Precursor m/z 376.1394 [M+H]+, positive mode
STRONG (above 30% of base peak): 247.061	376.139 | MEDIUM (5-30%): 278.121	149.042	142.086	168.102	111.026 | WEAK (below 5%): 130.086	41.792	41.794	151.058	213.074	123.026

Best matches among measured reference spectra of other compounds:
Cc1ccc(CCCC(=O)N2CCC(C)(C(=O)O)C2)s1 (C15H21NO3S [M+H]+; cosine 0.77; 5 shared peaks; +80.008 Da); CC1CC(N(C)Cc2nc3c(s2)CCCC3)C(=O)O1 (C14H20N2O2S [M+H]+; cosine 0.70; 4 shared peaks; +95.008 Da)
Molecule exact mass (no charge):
375.1327
Candidate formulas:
C15H26ClN5S2 (+0.8 ppm), C20H25NO2S2 (-1.5 ppm), C16H22FNO8 (-2.2 ppm), C13H22FN7OS2 (+2.7 ppm); 48 CHNOPSFCl formulas within 5 ppm
What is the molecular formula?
C20H25NO2S2
Parent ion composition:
C20H26NO2S2+
Formula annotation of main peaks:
278.121 C15H20NO2S+; 247.061 C14H15S2+; 149.042 C9H9S+
Name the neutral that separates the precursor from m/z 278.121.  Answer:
C5H6S
Identify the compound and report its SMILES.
Cc1ccsc1C(=CCCN1CCCC(C(=O)O)C1)c1sccc1C
Exam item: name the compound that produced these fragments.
tiagabine
MS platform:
Orbitrap ID-X
Which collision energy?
NCE 20%
